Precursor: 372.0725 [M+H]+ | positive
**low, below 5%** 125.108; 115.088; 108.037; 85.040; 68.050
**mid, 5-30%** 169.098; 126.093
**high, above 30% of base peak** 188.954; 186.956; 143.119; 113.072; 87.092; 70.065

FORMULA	C15H19BrFN3O2
PRECURSOR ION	C15H20BrFN3O2+
FRAGMENTS	186.956 C7H5BrF+; 169.098 C8H13N2O2+; 143.119 C7H15N2O+; 126.093 C7H12NO+; 113.072 C5H9N2O+; 87.092 C4H11N2+; 85.040 C3H5N2O+; 70.065 C4H8N+
SMILES	CCC(=O)N1CCC(NC(=O)NCc2ccc(Br)c(F)c2)C1
INSTRUMENT	Bruker timsTOF Pro 2
COLLISION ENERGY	40 eV
CCS	173.7
